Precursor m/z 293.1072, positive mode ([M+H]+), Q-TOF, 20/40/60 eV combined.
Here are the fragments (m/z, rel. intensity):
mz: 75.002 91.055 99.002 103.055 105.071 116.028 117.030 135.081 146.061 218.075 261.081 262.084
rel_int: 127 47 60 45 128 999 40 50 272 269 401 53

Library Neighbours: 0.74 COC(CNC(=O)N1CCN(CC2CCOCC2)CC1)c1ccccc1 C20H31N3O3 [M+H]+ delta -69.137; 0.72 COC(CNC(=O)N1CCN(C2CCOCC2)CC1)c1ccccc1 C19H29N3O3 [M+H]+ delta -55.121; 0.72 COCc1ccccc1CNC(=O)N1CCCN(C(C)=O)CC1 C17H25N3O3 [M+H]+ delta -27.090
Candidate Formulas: C13H13F5N2 (+0.1 ppm), C11H10F2N8 (+0.9 ppm), C13H16N4O2S (+1.8 ppm); 38 CHNOPSFCl formulas within 10 ppm
Formula: C13H16N4O2S
Neutral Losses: CH4O (methanol) to 261.081
Smiles: Cc1nnc(NC(=O)NCc2cccc(COC)c2)s1
